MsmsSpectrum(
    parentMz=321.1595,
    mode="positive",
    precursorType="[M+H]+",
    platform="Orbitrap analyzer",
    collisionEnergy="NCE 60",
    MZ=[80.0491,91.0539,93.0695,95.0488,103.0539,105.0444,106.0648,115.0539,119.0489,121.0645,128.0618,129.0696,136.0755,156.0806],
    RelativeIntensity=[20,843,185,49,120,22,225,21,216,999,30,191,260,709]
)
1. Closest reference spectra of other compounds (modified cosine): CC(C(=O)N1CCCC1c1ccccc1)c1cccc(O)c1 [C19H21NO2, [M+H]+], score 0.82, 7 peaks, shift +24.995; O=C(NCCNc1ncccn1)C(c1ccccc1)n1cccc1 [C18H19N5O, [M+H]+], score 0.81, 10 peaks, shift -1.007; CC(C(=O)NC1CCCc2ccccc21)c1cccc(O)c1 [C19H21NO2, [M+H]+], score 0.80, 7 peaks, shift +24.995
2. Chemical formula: C20H20N2O2
3. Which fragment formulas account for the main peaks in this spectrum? 156.0806 C11H10N+, 121.0645 C8H9O+, 91.0539 C7H7+
4. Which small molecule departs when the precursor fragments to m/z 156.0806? C9H11NO2
5. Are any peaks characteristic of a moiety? 91.0539 = benzyl/tropylium
6. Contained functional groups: amide; phenol; benzene ring
7. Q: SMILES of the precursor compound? O=C(NCCc1ccc(O)cc1)C(c1ccccc1)n1cccc1
